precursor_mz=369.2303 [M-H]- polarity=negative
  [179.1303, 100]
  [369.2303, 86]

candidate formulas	C21H30N4O2 (+1.9 ppm), C20H35ClN2O2 (-3.1 ppm), C18H34ClF3N2 (+3.6 ppm), C21H35FO2S (+9.2 ppm); 36 CHNOPSFCl formulas within 10 ppm
formula	C21H30N4O2
smiles	CCc1nc(C2CCN(C(=O)Cc3ccc(OCC(C)C)cc3)CC2)n[nH]1
name	1-[4-(5-ethyl-1H-1,2,4-triazol-3-yl)piperidin-1-yl]-2-[4-(2-methylpropoxy)phenyl]ethan-1-one
instrument	Bruker timsTOF Pro 2
collision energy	20 eV
ccs	193.3
